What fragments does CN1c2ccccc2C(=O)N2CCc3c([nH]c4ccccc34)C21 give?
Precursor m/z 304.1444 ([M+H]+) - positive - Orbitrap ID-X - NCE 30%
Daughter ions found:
peaks = {
    107.049: 63,
    134.060: 999,
    144.081: 103,
    161.071: 159,
    171.092: 255,
    304.145: 88
}
